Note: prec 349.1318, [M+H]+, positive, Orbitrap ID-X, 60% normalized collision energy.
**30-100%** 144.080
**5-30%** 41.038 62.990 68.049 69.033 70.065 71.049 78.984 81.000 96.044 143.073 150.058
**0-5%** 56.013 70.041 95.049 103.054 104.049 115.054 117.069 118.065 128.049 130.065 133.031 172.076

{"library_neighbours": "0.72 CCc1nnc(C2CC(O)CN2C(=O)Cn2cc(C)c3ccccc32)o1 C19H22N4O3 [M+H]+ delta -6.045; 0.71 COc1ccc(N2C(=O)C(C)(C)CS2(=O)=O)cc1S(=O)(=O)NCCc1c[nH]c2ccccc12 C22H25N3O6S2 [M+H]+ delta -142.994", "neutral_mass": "348.1256", "formula": "C16H20N4O3S", "diagnostic_ions": "70.065 = pyrrolinium (proline/pyrrolidine immonium)", "smiles": "Cc1c(CC(=O)N2CCC(S(C)(=O)=O)C2)nnn1-c1ccccc1"}
